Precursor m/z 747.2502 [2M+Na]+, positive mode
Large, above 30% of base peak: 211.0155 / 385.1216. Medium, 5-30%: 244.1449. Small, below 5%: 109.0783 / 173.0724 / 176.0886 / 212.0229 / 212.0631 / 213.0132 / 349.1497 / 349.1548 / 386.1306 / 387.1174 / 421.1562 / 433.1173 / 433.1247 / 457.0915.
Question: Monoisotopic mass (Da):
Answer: 362.1300
Question: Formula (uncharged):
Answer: C18H22N2O4S
Question: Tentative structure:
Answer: Cc1cc(CS(=O)(=O)N2CC3(CCOCC3)C2c2ccccc2)no1
Question: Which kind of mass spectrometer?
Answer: Bruker timsTOF Pro 2
Question: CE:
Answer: 60 eV
Question: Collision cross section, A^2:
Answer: 266.0
